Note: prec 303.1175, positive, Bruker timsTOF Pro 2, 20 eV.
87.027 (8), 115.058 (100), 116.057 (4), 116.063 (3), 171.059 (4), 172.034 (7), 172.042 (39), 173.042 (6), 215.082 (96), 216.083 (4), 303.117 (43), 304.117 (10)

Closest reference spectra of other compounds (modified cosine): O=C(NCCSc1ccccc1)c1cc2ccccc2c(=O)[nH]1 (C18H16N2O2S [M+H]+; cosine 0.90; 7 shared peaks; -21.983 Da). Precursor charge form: [M+H]+. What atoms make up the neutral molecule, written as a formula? C16H18N2O2S. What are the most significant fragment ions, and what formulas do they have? 215.082 C12H11N2O2+, 115.058 C6H11S+, 87.027 C4H7S+. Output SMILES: CCCC1SCCN1C(=O)c1cc2ccccc2c(=O)[nH]1.
